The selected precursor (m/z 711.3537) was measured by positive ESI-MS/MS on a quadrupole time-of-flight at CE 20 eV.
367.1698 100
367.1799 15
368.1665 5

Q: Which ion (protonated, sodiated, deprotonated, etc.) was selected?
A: [2M+Na]+
Q: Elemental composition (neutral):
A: C16H23F3N4O
